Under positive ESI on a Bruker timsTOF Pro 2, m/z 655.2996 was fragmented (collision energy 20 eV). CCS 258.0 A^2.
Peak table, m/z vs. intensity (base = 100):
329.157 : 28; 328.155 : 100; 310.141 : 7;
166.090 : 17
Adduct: [2M+H]+
Determine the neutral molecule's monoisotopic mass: 327.1471
Annotated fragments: 328.155 C19H22NO4+, 310.141 C19H20NO3+
What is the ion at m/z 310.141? C19H20NO3+
Neutral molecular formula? C19H21NO4
Compute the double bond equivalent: 10
Top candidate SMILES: COc1cccc(C(=O)NC(CC(=O)O)c2cccc(C)c2)c1C
